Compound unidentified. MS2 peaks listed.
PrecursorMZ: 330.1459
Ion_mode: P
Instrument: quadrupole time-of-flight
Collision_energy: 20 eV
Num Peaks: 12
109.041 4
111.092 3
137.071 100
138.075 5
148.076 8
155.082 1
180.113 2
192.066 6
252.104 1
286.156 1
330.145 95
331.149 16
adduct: [M+H]+
neutral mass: 329.1376
formula: C17H19N3O4
rdbe: 10
groups: carboxylic acid, amide, benzene ring, pyrazole
smiles: CCn1cc(C(=O)N2CCOc3ccccc3C2C(=O)O)c(C)n1
name: 4-(1-ethyl-3-methyl-1H-pyrazole-4-carbonyl)-2,3,4,5-tetrahydro-1,4-benzoxazepine-5-carboxylic acid
